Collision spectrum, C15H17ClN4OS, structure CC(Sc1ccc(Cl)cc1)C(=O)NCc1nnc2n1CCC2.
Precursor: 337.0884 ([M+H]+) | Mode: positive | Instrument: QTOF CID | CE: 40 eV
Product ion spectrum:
137.0827, 100
139.0983, 71
122.0716, 58
110.0716, 45
136.0872, 36
171.0030, 12
194.1156, 7
163.0741, 7
135.0794, 7
136.0344, 4
142.9724, 4
193.1085, 3
